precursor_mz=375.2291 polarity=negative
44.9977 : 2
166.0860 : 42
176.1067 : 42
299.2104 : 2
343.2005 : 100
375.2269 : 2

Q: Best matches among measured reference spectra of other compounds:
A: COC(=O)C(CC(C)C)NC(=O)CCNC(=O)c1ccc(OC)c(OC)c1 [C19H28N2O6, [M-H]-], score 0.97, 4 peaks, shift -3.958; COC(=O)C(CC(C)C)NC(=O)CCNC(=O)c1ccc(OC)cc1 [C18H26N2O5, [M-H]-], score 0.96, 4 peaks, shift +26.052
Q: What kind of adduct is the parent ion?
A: [M-H]-
Q: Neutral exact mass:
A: 376.2362
Q: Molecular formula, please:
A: C21H32N2O4
Q: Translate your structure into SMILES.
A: COC(=O)C(CC(C)C)NC(=O)CCNC(=O)c1ccc(C(C)(C)C)cc1
Q: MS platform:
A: Orbitrap ID-X
Q: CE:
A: NCE 15
